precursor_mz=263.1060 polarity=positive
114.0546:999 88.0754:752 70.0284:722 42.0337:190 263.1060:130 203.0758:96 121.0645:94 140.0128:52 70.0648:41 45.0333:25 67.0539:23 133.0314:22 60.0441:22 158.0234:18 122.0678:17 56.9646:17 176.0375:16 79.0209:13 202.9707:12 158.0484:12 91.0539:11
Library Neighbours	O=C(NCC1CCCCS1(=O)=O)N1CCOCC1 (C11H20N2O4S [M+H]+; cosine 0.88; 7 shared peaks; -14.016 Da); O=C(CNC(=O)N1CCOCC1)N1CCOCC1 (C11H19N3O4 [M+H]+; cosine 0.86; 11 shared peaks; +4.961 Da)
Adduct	[M+H]+
Neutral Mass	262.0987
Formula	C10H18N2O4S
Rdbe	3
Smiles	O=C(NC1CCCS(=O)(=O)C1)N1CCOCC1
Instrument	Orbitrap ID-X
Collision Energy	merged NCE 20/30/60
